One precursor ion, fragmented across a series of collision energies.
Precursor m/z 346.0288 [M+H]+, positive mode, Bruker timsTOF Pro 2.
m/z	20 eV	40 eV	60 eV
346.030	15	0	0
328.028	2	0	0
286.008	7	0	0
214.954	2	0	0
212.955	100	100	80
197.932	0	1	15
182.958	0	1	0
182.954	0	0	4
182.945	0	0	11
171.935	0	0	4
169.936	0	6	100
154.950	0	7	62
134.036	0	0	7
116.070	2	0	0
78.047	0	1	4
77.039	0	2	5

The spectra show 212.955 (C8H6BrO2+) as the strongest signal at low energy, with 169.936 (C6H3BrO+) taking its place at high energy.
Note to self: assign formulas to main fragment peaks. 212.955 C8H6BrO2+, 197.932 C7H3BrO2+, 182.945 C7H4BrO+, 169.936 C6H3BrO+, 154.950 C6H4Br+. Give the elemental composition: C13H16BrNO5. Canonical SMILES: COC(=O)C(C)(O)CNC(=O)c1ccc(Br)cc1OC.
